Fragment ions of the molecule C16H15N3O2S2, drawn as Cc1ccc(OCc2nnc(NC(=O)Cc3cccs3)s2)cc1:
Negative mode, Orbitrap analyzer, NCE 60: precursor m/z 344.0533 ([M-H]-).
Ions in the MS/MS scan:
       M/Z    rel_int
   57.9755         31
  107.0502        100
  113.0054         23
  122.9910         10
  151.0225          5
  165.0129         33
